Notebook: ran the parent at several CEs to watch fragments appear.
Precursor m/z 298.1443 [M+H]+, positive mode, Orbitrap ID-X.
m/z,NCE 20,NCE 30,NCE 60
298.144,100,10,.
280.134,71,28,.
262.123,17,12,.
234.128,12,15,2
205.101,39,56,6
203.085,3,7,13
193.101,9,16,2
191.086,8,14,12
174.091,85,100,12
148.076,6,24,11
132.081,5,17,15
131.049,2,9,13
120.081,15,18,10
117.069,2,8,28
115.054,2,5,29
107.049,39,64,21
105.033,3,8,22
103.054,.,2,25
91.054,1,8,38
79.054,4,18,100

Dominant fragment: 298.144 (C18H20NO3+) at low energy, 79.054 (C6H7+) at high energy.
1. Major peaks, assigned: 280.134 C18H18NO2+, 262.123 C18H16NO+, 234.128 C17H16N+, 205.101 C16H13+, 203.085 C16H11+, 193.101 C15H13+, 191.086 C15H11+, 174.091 C11H12NO+
2. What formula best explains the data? C18H19NO3
3. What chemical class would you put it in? Organoheterocyclic compounds > Pyrrolidines
4. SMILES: CN1C(=O)C(O)C(c2ccccc2)C1C(O)c1ccccc1
5. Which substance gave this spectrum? L-Clausenamide
